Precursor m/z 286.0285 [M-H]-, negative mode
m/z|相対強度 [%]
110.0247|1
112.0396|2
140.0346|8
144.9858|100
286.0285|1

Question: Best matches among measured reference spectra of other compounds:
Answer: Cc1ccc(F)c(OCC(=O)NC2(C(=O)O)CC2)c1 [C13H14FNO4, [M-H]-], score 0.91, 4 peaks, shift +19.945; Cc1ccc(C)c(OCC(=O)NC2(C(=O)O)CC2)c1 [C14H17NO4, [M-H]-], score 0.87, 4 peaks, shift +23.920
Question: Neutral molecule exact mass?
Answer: 287.0361
Question: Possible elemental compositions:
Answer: C10H13ClF3NOS (-0.2 ppm), C12H11ClFNO4 (-1.0 ppm), C13H9N3O3S (-2.4 ppm), C11H3F2N7O (-3.3 ppm); 47 CHNOPSFCl formulas within 10 ppm
Question: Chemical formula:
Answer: C12H11ClFNO4
Question: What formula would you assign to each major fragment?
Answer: 144.9858 C6H3ClFO-, 140.0346 C6H6NO3-
Question: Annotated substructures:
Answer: carboxylic acid; amide; benzene ring; aryl fluoride; aryl chloride
Question: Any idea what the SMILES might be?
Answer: O=C(COc1ccc(F)cc1Cl)NC1(C(=O)O)CC1
Question: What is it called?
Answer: 1-[2-(2-chloro-4-fluorophenoxy)acetamido]cyclopropane-1-carboxylic acid
Question: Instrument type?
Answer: Bruker timsTOF Pro 2
Question: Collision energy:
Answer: 20 eV
Question: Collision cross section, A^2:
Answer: 248.1
